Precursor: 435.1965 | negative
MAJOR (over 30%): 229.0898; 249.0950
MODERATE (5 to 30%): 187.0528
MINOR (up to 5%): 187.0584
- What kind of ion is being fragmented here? [M+HCOO]-
- Formula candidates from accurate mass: C19H24F2N6O (+0.8 ppm), C20H32ClFO4 (+2.5 ppm), C17H34Cl2F2N2O (-8.5 ppm); 80 CHNOPSFCl formulas within 10 ppm
- Empirical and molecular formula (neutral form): C19H24F2N6O
- The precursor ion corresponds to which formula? C20H25F2N6O3-
- MS2 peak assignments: 249.0950 C12H11F2N4-; 229.0898 C12H10FN4-
- What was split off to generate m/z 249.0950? C8H14N2O3
- Ring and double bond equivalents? 10
- Proposed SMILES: CN1CCCC1CNC(=O)N1CCn2c(Cc3cccc(F)c3F)nnc2C1
- Which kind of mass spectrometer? Bruker timsTOF Pro 2
- Which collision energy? 40 eV
- Collision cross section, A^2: 201.8
